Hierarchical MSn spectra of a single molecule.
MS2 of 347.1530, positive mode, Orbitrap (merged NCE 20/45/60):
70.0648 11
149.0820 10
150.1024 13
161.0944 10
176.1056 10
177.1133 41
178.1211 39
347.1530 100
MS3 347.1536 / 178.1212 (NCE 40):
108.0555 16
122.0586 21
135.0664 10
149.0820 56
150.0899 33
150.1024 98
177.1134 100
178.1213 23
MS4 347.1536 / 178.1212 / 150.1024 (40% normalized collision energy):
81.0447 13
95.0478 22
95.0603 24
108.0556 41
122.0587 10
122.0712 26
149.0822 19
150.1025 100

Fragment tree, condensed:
C17H23N4O2S+, minus C8H9O2S gives C9H14N4+, minus CH2N gives C8H12N3+
Note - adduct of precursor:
[M+H]+
What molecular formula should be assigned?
C17H22N4O2S
Structure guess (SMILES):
CCc1ccc(S(=O)(=O)NCc2nccc(N3CCCC3)n2)cc1
